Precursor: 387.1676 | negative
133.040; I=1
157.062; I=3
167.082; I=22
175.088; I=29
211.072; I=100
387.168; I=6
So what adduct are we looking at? [M-H]-
Neutral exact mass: 388.1747
What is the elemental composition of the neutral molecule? C19H24N4O5
Compute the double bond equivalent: 10
Give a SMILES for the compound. CCCn1c(=O)n(CCC(=O)N2CCNC(=O)C2CC(=O)O)c2ccccc21
Instrument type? Bruker timsTOF Pro 2
Which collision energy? 20 eV
CCS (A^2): 203.1
